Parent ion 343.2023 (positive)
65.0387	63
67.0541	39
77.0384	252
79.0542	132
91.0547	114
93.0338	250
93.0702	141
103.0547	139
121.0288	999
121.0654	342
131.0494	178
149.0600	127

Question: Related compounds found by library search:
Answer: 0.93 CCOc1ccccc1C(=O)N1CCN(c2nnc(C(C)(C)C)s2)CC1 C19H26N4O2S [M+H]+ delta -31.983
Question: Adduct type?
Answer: [M+H]+
Question: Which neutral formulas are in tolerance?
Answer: C13H32ClN4O2P (-0.3 ppm), C17H27FN2O4 (-1.4 ppm), C20H26N2O3 (+2.0 ppm); 40 CHNOPSFCl formulas within 10 ppm
Question: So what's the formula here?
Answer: C20H26N2O3
Question: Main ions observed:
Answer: 121.0654 C8H9O+; 121.0288 C7H5O2+; 77.0384 C6H5+
Question: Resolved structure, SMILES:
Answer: CCOc1ccccc1C(=O)NCC(=O)N1CC2(CCC2)C1C1CC1
Question: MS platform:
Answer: Bruker timsTOF Pro 2
Question: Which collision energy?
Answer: 60 eV
Question: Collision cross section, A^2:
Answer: 186.2
